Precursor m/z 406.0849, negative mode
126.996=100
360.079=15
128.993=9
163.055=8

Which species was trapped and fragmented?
[M+HCOO]-
Formulas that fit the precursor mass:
C14H20ClN3O4S (+1.1 ppm), C18H14F3N3S (+1.8 ppm), C13H22Cl2FNO5 (+2.2 ppm); 115 CHNOPSFCl formulas within 10 ppm
Formula:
C14H20ClN3O4S
Give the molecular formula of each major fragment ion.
360.079 C14H19ClN3O4S-; 163.055 C5H11N2O2S-; 126.996 C6H4ClO-
Annotation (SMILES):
CS(=O)(=O)N1CCN(C(=O)NCCOc2cccc(Cl)c2)CC1
MS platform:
Bruker timsTOF Pro 2
CE:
20/40/60 eV combined
Collision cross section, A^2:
193.1
